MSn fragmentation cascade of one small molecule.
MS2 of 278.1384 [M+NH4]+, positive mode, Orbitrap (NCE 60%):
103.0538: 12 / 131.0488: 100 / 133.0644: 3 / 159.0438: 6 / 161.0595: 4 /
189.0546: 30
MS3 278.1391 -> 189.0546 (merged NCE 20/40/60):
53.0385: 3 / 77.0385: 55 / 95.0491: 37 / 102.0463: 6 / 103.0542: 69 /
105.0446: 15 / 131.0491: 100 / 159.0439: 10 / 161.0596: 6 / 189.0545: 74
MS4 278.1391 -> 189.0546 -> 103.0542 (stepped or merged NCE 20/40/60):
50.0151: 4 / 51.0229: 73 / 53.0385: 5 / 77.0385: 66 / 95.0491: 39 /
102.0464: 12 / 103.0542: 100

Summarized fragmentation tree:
C15H20NO4+ -(C4H11NO)-> C11H9O3+ -(C3H2O3)-> C8H7+
FORMULA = C15H16O4
SMILES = COc1ccc2ccc(=O)oc2c1CC(=O)C(C)C
NAME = Isomeranzin
MAIN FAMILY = Rutaceae
